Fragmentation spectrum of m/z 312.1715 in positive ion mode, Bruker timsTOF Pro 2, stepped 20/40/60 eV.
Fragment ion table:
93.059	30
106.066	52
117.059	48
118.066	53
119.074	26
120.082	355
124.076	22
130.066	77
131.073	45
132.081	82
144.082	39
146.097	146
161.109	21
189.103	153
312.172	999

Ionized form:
[M+H]+
Proposed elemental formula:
C18H21N3O2
Elucidated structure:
O=C(c1noc2c1CCCC2)N1CCCC(c2ccncc2)C1
